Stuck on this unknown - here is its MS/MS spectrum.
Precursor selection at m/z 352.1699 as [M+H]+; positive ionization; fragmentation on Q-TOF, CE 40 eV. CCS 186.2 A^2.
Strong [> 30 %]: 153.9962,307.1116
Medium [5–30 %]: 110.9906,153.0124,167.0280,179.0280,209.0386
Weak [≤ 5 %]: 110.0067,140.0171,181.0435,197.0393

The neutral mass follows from [M+H]+ as 352.1699 - 1.0073 = 351.1626 Da.
48 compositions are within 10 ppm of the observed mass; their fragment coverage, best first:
C17H25N3O3S +2.7 ppm, 99%
C11H26N7O2PS +5.7 ppm, 84%
C10H22FN9O2S +7.1 ppm, 84%
Highest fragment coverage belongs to C17H25N3O3S, which deviates by +2.7 ppm and has RDBE 7.
Explaining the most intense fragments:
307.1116 C15H19N2O3S+, loss of dimethylamine or ethylamine (C2H7N)
181.0435 C8H9N2OS+, loss of C9H17NO2
179.0280 C8H7N2OS+, loss of C9H19NO2
167.0280 C7H7N2OS+, loss of C10H19NO2
153.9962 C6H4NO2S+, loss of C11H22N2O
153.0124 C6H5N2OS+, loss of C11H21NO2
110.9906 C5H3OS+, loss of C12H23N3O2
Fragment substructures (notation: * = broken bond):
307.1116 *CC1COC2(CCCC2)CN1C(=O)c1ccc(C(N)=O)s1
153.9962 *C(=O)c1ccc(C(N)=O)s1
In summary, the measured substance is CN(C)CC1COC2(CCCC2)CN1C(=O)c1ccc(C(N)=O)s1, of composition C17H25N3O3S.
Isomers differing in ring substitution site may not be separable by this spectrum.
